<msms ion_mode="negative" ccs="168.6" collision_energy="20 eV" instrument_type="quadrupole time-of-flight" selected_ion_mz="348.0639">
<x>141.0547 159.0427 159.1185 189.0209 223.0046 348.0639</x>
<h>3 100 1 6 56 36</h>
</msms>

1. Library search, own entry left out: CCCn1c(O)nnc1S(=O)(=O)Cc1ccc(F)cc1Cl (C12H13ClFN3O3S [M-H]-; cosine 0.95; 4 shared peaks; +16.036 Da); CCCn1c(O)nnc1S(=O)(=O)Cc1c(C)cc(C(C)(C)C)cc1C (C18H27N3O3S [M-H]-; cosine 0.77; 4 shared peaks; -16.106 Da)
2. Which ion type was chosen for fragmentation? [M-H]-
3. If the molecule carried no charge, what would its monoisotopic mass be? 349.0708
4. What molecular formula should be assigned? C13H14F3N3O3S
5. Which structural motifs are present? sulfone; benzene ring; trifluoromethyl
6. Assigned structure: CCCn1c(O)nnc1S(=O)(=O)Cc1ccccc1C(F)(F)F
